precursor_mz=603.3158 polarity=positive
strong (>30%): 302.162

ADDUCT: [2M+H]+
FORMULA: C15H19N5O2
FRAGMENTS: 302.162 C15H20N5O2+
RDBE: 9
INSTRUMENT: Bruker timsTOF Pro 2
COLLISION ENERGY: 20 eV
CCS: 245.3
